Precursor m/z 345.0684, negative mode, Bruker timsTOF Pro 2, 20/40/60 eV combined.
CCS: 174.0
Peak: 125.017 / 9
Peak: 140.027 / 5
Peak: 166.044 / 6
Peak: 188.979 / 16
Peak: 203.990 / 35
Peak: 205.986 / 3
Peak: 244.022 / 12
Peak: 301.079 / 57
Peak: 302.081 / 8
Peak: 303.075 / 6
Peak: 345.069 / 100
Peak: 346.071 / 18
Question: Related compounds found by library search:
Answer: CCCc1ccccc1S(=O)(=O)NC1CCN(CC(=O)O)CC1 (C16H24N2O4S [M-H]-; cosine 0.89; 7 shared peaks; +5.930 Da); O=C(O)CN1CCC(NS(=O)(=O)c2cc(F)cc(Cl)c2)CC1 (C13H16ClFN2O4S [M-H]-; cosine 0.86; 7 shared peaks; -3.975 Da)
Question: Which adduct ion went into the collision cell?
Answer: [M-H]-
Question: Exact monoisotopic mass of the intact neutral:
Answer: 346.0754
Question: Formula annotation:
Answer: C14H19ClN2O4S
Question: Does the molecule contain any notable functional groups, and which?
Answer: carboxylic acid, tertiary amine, sulfonamide, benzene ring, piperidine, aryl chloride
Question: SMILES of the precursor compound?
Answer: Cc1cc(S(=O)(=O)NC2CCN(CC(=O)O)CC2)ccc1Cl
Question: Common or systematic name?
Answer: 2-[4-(4-chloro-3-methylbenzenesulfonamido)piperidin-1-yl]acetic acid
